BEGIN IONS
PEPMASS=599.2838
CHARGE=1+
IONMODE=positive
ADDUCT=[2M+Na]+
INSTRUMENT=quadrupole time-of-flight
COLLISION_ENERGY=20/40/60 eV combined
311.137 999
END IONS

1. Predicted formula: C16H20N2O3
2. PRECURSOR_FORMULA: C32H40N4NaO6+
3. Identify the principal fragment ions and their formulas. 311.137 C16H20N2NaO3+
4. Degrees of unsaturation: 8
